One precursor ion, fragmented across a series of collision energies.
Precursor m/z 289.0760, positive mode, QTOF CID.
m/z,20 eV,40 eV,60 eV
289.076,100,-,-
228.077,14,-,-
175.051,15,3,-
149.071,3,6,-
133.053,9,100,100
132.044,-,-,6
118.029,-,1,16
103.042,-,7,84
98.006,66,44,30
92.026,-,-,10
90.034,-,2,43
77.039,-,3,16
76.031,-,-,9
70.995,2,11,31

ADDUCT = [M+H]+
FRAGMENTS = 175.051 C9H7N2O2+, 98.006 C4H4NS+, 77.039 C6H5+
FORMULA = C13H12N4O2S
SMILES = c1scnc1CNc1nnc(-c2ccc(OC)cc2)o1
